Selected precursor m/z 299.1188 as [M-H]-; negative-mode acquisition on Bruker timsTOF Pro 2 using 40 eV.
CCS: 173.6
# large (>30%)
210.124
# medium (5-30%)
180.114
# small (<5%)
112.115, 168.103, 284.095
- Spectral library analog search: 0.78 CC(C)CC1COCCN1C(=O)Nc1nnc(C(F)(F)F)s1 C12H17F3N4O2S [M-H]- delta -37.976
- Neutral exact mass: 300.1256
- Provide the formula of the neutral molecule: C12H20N4O3S
- Which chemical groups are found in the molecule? methoxy, urea, morpholine
- Give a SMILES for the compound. COc1nnc(NC(=O)N2CCOCC2CC(C)C)s1
- Title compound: N-(5-methoxy-1,3,4-thiadiazol-2-yl)-3-(2-methylpropyl)morpholine-4-carboxamide
